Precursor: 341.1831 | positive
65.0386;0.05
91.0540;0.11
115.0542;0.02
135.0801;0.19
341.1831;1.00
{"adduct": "[M+Na]+", "formula": "C18H26N2O3", "fragments": "135.0801 C9H11O+, 91.0540 C7H7+, 65.0386 C5H5+", "rdbe": "7", "smiles": "CCOc1ccccc1CNC(=O)CN1CCCCCCC1=O", "instrument": "Orbitrap ID-X, MSn scans merged into one pseudo-MS2", "collision_energy": "merged NCE 20/40/45/60"}
